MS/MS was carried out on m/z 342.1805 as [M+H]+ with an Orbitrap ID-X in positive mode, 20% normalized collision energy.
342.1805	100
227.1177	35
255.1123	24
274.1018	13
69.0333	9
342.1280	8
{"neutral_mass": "341.1739", "candidate_formulas": "C14H23F4N3O2 (+1.7 ppm), C19H23N3O3 (-2.1 ppm), C19H26ClF2N (+3.0 ppm); 21 CHNOPSFCl formulas within 5 ppm", "formula": "C19H23N3O3", "smiles": "CCc1nc2ccccc2c(C(=O)NCC(=O)N2CCOCC2)c1C"}
